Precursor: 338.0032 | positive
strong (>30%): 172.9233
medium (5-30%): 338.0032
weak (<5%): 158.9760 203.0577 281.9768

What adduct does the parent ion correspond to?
[M+H]+
Q: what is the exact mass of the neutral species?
336.9950
Elemental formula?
C14H12BrNO4
What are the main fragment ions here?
281.9768 C11H9BrNO3+, 172.9233 C5H2BrO2+
2D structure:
CCC(=O)Nc1ccc(OC(=O)c2ccc(Br)o2)cc1
Instrument:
Orbitrap ID-X
CE:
NCE 30
